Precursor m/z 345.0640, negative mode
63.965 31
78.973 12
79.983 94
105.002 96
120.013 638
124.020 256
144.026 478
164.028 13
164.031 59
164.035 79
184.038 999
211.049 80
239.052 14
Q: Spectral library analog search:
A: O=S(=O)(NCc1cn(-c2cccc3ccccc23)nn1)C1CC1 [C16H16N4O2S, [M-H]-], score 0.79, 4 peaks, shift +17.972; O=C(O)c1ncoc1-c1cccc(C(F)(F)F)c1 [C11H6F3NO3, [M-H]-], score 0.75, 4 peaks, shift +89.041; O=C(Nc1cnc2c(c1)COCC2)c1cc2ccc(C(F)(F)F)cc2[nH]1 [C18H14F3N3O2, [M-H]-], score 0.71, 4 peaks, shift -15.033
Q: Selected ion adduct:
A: [M-H]-
Q: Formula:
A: C13H13F3N4O2S
Q: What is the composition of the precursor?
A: C13H12F3N4O2S-
Q: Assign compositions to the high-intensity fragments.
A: 211.049 C10H6F3N2-; 120.013 C3H6NO2S-; 105.002 C3H5O2S-
Q: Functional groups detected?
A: sulfonamide, benzene ring, trifluoromethyl
Q: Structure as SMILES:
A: O=S(=O)(NCc1cn(-c2ccccc2C(F)(F)F)nn1)C1CC1
Q: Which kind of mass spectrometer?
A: Bruker timsTOF Pro 2
Q: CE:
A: 40 eV
Q: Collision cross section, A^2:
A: 179.6
